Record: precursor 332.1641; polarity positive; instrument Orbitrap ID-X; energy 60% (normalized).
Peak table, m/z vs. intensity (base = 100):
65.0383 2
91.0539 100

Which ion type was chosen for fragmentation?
[M+H]+
Anyone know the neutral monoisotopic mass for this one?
331.1572
Proposed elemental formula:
C22H21NO2
List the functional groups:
amide; benzene ring
What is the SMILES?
CN(Cc1ccccc1)C(=O)c1ccc(OCc2ccccc2)cc1
